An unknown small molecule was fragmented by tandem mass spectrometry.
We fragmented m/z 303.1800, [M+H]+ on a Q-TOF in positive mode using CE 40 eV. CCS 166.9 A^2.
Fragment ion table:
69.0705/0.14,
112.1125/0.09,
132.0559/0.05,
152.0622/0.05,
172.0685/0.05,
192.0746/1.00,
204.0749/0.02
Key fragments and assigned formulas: 192.0746 C7H9F3N3+; 112.1125 C7H14N+; 69.0705 C5H9+. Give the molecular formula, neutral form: C14H21F3N4. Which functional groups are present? tertiary amine; trifluoromethyl; prenyl. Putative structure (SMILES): C1CC(C(F)(F)F)c2nnc(CN(C)CC=C(C)C)n2C1.
